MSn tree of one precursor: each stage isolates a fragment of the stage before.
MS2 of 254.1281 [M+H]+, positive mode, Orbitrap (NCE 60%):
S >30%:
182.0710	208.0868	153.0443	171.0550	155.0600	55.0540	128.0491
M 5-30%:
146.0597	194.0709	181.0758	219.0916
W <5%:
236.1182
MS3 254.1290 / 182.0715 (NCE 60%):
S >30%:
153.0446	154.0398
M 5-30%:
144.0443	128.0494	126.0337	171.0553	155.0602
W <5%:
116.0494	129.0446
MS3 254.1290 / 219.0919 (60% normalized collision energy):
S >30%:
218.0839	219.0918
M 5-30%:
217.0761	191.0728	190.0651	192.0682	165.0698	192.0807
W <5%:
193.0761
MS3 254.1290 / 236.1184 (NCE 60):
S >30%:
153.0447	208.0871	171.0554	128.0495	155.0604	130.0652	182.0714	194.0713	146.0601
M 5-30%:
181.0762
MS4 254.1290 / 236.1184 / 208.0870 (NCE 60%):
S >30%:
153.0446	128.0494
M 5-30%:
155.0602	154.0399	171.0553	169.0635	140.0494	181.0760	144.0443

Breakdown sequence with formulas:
C15H16N3O+, minus C4H8O gives C11H8N3+
C15H16N3O+, minus H5NO gives C15H11N2+
C15H16N3O+, minus H2O gives C15H14N3+, minus C2H4 gives C13H10N3+
FORMULA: C15H15N3O
SMILES: N#Cc1cc2ccccc2nc1N1CCC(O)CC1
